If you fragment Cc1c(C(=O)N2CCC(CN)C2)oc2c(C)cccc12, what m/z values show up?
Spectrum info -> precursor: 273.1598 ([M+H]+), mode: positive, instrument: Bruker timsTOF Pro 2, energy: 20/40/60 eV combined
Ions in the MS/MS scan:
91.055 14
115.055 25
117.071 19
127.087 21
128.062 2
145.065 2
173.061 100
273.160 23
